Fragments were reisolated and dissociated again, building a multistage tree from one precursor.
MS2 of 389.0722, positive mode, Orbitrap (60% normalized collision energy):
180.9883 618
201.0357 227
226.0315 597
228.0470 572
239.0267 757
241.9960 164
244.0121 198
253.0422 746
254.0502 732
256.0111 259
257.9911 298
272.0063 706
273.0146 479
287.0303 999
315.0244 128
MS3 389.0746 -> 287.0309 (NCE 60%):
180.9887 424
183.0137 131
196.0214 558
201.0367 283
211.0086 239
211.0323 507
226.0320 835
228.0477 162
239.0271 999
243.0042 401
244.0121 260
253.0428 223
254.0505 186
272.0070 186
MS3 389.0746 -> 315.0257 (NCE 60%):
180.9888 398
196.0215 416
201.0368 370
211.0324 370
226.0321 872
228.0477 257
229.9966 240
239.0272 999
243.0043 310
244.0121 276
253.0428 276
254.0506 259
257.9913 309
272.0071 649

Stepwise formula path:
C17H17N4O3S2+ -(C3H6N2O2)-> C14H11N2OS2+
C17H17N4O3S2+ -(C2H6N2O)-> C15H11N2O2S2+
- Adduct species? [M+H]+
- Chemical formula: C17H16N4O3S2
- Compound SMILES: c1(SCC(=O)NC(=O)NC)ncnc2scc(-c3cccc(OC)c3)c12
